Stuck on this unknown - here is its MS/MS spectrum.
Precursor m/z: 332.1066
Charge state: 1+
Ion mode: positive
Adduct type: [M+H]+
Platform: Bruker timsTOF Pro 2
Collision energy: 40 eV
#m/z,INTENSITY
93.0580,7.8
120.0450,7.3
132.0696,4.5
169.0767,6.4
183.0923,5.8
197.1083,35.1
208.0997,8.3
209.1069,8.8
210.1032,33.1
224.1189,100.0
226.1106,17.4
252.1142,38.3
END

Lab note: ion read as [M+H]+, so M = 332.1066 - 1.0073 = 331.0993 Da.
Mass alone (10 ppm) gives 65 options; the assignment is C16H17N3O3S, error +0.8 ppm, RDBE 10.
MS2 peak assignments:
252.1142 C15H14N3O+, loss of CH4O2S
226.1106 C14H14N2O+, loss of C2H4NO2S
224.1189 C14H14N3+, loss of C2H4O3S
210.1032 C13H12N3+, loss of C3H6O3S
197.1083 C13H13N2+, loss of C3H5NO3S
Fragments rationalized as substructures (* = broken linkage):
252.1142 *N1CCc2c(NC(=O)c3ccc(C)nc3)cccc21
226.1106 *Cc1c(*)cccc1NC(=O)c1ccc(C)nc1
Correct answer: Cc1ccc(C(=O)Nc2cccc3c2CCN3S(C)(=O)=O)cn1 with formula C16H17N3O3S
